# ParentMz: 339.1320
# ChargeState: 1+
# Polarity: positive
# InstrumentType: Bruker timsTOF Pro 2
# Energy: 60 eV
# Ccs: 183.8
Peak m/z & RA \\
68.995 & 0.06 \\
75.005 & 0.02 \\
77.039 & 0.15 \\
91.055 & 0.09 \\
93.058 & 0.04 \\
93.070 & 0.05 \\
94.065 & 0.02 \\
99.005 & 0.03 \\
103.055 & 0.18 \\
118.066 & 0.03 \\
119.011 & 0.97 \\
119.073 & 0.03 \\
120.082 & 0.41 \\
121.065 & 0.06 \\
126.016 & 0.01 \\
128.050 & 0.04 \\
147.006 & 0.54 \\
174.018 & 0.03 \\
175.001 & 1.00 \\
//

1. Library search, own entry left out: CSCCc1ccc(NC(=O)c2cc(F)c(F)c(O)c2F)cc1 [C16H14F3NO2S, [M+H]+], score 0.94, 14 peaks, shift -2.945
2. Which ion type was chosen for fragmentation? [M+H]+
3. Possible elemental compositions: C12H20F6N2S (-1.2 ppm), C12H23N2O7P (+1.3 ppm), C17H17F3N2O2 (+1.5 ppm); 71 CHNOPSFCl formulas within 10 ppm
4. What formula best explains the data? C17H17F3N2O2
5. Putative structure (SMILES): CN(C)CCc1ccc(NC(=O)c2cc(F)c(F)c(O)c2F)cc1
